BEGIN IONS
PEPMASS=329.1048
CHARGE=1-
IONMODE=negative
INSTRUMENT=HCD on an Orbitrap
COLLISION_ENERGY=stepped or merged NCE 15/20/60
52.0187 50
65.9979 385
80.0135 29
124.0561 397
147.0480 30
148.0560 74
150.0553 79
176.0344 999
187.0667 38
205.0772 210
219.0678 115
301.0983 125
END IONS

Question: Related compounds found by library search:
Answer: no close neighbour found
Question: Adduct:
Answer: [M-H]-
Question: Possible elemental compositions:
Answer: C12H14N10S (-0.9 ppm), C12H20F2O8 (-1.7 ppm), C11H15F5N4O2 (+1.7 ppm), C16H15FN4O3 (-2.2 ppm), C10H23ClN4O4S (-2.4 ppm); 35 CHNOPSFCl formulas within 5 ppm
Question: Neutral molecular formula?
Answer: C16H15FN4O3
Question: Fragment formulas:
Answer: 124.0561 C7H7FN-
Question: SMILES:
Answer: Cc1c(F)cccc1NC(=O)c1cn(CC(O)c2ccco2)nn1
